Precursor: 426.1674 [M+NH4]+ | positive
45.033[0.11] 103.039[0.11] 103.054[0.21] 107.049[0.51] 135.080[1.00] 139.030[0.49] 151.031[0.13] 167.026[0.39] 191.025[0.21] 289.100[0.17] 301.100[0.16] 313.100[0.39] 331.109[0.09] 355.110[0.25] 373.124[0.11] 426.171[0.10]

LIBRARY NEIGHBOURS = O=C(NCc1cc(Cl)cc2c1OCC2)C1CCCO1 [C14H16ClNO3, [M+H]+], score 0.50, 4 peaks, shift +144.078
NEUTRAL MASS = 408.1340
FORMULA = C21H25ClO6
PRECURSOR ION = C21H29ClNO6+
RDBE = 9
SMILES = CCOc1ccc(Cc2cc(C3OC(CO)C(O)C(O)C3O)ccc2Cl)cc1
NAME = Dapagliflozin
INSTRUMENT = Orbitrap ID-X
COLLISION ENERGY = stepped or merged NCE 15/20/60
